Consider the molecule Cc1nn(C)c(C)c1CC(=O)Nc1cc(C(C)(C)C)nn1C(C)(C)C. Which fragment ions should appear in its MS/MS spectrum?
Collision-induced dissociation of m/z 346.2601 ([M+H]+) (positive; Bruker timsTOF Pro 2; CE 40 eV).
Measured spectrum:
strong (>30%): 123.0922 [C7H11N2+] 140.1188 [C7H14N3+] 151.0872 [C8H11N2O+]
medium (5-30%): 84.0559 290.1975 [C15H24N5O+]
